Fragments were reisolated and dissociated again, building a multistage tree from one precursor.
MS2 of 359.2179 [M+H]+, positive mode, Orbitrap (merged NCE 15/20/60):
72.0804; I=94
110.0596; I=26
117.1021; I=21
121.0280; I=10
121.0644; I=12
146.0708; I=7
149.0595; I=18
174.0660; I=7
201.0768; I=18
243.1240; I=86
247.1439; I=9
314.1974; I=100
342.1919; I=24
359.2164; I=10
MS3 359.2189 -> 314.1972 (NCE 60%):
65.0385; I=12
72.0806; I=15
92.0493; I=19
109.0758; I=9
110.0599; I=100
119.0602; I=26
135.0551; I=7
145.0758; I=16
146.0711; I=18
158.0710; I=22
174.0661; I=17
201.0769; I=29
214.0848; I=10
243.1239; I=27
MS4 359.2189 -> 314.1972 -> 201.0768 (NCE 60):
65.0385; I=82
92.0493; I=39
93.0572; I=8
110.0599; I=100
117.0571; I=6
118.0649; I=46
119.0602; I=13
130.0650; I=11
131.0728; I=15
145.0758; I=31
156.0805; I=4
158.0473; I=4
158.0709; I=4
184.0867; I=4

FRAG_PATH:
C18H27N6O2+ -(CH3NO)-> C17H24N5O+ -(C7H15N)-> C10H9N4O+
MolecularFormula: C18H26N6O2
Write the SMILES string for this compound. CCCc1c(NC(=O)NC(CCC)C(N)=O)cnn1-c1cc(C)ccn1
